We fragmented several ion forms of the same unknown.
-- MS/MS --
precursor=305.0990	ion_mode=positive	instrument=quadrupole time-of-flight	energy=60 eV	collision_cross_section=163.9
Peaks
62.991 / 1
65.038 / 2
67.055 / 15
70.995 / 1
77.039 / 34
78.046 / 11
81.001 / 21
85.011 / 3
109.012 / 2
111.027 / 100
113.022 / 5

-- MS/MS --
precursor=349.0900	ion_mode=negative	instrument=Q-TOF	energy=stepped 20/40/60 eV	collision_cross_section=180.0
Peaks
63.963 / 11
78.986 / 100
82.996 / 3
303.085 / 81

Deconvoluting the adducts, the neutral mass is 304.0917 from 305.0990 as [M+H]+, 304.0918 from 349.0900 as [M+HCOO]-.
1. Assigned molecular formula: C12H20N2O3S2
2. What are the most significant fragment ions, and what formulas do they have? from the [M+H]+ precursor, 111.027 C6H7S+; 85.011 C4H5S+; 81.001 CH5O2S+
3. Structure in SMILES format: CC(CCS(C)(=O)=O)NC(=O)NC(C)c1cccs1
4. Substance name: 3-(4-methanesulfonylbutan-2-yl)-1-[1-(thiophen-2-yl)ethyl]urea
